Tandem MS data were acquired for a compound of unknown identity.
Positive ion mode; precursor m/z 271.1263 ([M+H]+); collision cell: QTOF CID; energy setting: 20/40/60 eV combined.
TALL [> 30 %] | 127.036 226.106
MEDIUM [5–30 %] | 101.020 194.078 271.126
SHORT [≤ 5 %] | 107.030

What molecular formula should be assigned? C13H16F2N2O2. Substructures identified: amide, methoxy, tertiary amine, benzene ring, pyrrolidine, aryl fluoride. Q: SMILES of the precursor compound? COC1CC(C(N)=O)N(Cc2ccc(F)c(F)c2)C1.
